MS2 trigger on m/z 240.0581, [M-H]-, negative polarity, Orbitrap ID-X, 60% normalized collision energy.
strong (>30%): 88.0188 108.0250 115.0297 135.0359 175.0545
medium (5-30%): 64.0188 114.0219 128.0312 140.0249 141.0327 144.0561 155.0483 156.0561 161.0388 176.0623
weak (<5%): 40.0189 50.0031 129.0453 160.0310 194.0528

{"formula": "C10H9F2N3O2", "groups": "carboxylic acid; pyridine; pyrazole", "smiles": "Cc1nn(CC(=O)O)c2nc(C(F)F)ccc12"}
